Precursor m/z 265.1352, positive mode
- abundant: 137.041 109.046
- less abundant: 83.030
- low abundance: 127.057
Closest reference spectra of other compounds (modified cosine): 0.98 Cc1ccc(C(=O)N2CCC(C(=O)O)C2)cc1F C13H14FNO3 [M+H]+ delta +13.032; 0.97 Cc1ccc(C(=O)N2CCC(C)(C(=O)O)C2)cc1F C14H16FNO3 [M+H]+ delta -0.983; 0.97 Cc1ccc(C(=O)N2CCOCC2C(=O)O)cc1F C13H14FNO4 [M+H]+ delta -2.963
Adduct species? [M+H]+
Neutral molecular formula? C14H17FN2O2
Which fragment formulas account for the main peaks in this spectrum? 137.041 C8H6FO+; 109.046 C7H6F+
Product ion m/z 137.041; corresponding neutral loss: C6H12N2O
Structure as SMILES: Cc1cc(F)cc(C(=O)N2CC(C)C(C(N)=O)C2)c1
MS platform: Bruker timsTOF Pro 2
Which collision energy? 40 eV
CCS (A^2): 160.0
